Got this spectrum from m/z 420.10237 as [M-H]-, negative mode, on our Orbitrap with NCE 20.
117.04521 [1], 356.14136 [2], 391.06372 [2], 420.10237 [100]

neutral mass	421.1096
formula	C22H19N3O4S
groups	amide, aniline nitrogen, nitrile, sulfonamide, benzene ring
smiles	CCOc1ccccc1NC(=O)c1cccc(NS(=O)(=O)c2ccc(C#N)cc2)c1
